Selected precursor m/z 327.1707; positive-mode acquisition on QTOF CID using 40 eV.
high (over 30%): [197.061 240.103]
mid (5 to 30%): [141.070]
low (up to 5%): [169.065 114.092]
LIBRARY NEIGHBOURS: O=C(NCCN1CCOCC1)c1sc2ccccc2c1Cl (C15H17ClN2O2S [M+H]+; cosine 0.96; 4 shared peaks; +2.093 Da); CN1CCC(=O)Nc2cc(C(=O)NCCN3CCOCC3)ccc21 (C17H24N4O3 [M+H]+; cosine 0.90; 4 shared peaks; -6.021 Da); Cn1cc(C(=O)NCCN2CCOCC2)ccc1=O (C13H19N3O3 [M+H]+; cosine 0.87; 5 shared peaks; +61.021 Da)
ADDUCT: [M+H]+
FORMULA: C19H22N2O3
FRAGMENTS: 240.103 C15H14NO2+, 197.061 C13H9O2+, 141.070 C11H9+
SMILES: c1(Oc2ccccc2)ccc(C(=O)NCCN2CCOCC2)cc1
NAME: N-[2-(morpholin-4-yl)ethyl]-4-phenoxybenzamide
